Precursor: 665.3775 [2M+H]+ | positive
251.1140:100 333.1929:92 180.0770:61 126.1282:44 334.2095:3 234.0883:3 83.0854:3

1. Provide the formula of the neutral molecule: C17H24N4O3
2. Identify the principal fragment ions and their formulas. 333.1929 C17H25N4O3+; 251.1140 C11H15N4O3+; 180.0770 C8H10N3O2+; 126.1282 C8H16N+
3. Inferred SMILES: CN(CC(=O)Nc1cc(C(N)=O)cc(C(N)=O)c1)C1CCCCC1
4. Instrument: Bruker timsTOF Pro 2
5. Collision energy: 60 eV
6. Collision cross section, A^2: 250.9
